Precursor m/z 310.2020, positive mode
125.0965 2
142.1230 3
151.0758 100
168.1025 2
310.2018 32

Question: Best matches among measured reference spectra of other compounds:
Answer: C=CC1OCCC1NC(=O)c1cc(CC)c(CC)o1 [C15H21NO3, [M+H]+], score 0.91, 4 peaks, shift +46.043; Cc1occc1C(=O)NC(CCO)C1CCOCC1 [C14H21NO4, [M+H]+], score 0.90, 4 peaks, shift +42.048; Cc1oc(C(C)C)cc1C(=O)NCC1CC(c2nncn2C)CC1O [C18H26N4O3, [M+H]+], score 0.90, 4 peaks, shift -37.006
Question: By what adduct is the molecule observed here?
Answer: [M+H]+
Question: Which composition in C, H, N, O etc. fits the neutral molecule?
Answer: C17H27NO4
Question: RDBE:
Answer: 5
Question: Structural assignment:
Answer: Cc1oc(C(C)C)cc1C(=O)NC(CCO)C1CCOCC1
Question: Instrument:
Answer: Bruker timsTOF Pro 2
Question: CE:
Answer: 20 eV
Question: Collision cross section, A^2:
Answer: 179.0
